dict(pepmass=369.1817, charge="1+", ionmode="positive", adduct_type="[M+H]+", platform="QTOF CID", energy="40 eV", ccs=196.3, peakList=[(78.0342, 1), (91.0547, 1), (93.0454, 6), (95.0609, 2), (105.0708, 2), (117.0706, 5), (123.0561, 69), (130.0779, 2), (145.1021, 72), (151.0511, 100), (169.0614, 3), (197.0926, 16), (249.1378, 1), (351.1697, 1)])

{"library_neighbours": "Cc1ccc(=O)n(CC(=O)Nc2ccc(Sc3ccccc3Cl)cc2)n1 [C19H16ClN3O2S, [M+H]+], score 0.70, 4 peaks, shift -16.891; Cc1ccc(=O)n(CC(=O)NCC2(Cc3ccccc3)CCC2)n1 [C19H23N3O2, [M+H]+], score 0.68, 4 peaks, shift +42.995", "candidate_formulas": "C24H23F3 (-2.1 ppm), C21H24N2O4 (+2.2 ppm), C9H24F4N8OS (+3.9 ppm), C12H29N6O3PS (-4.1 ppm), C13H26ClF5N4 (-6.0 ppm); 67 CHNOPSFCl formulas within 10 ppm", "formula": "C21H24N2O4", "rdbe": "11", "smiles": "CCOC(=O)Cn1cccc(NC(=O)Cc2ccc3c(c2)CCCC3)c1=O"}
